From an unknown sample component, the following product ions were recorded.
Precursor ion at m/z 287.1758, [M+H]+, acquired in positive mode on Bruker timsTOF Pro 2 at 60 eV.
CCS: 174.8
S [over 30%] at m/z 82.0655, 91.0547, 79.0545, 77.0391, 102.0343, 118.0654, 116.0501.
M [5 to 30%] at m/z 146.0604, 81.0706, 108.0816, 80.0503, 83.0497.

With [M+H]+ as the ion type, we get M = 287.1758 - 1.0073 = 286.1685.
Formula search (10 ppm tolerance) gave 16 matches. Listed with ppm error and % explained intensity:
C10H22N8S -1.0 ppm, 76%
C17H22N2O2 +1.4 ppm, 100%
C10H19FN8O +6.8 ppm, 78%
C17H22N2O2 (+1.4 ppm, RDBE 8) gives the best fit to the product ions.
Peak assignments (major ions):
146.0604 C9H8NO+, loss of C8H15NO
118.0654 C8H8N+, loss of C9H15NO2
116.0501 C8H6N+, loss of C9H17NO2
102.0343 C7H4N+, loss of C10H19NO2
91.0547 C7H7+, loss of C10H16N2O2
82.0655 C5H8N+, loss of C12H15NO2
81.0706 C6H9+, loss of C11H14N2O2
79.0545 C6H7+, loss of C11H16N2O2
77.0391 C6H5+, loss of C11H18N2O2; phenyl
Bond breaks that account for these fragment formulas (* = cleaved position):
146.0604 *CCOc1cccc(C#N)c1
102.0343 *c1cccc(C#N)c1
79.0545 *c1cccc(*)c1
77.0391 *c1cccc(*)c1
Assigned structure N#Cc1cccc(OCCN2CCC3CCC(O)C2C3)c1; molecular formula C17H22N2O2.
